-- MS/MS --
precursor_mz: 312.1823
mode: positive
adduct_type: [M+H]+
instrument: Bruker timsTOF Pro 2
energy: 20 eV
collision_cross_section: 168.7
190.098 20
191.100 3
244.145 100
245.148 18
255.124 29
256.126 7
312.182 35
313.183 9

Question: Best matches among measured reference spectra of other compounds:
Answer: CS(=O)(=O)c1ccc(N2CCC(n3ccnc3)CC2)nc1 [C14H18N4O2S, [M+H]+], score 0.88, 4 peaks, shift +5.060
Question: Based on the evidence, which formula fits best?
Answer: C17H21N5O
Question: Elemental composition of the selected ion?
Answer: C17H22N5O+
Question: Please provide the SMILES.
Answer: C=CCNC(=O)c1ccc(N2CCC(n3ccnc3)CC2)nc1
